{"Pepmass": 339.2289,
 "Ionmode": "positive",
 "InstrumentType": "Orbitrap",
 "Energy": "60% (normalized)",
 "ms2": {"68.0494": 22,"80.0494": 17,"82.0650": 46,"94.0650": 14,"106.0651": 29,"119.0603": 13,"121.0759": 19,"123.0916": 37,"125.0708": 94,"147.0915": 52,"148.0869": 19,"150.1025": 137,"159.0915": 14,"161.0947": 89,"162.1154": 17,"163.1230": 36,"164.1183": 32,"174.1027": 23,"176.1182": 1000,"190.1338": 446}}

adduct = [M+H]+
neutral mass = 338.2219
candidate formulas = C15H31FN2O5 (-0.2 ppm), C19H26N6 (-0.8 ppm), C18H36ClFS (+1.8 ppm), C18H30N2O4 (+3.2 ppm), C16H27FN6O (-4.2 ppm); 12 CHNOPSFCl formulas within 5 ppm
formula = C19H26N6
groups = piperazine, pyrimidine
name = 2-cyclopropyl-4-[4-(4,6-dimethylpyrimidin-2-yl)piperazin-1-yl]-5,6-dimethylpyrimidine
smiles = Cc1cc(C)nc(N2CCN(c3nc(C4CC4)nc(C)c3C)CC2)n1
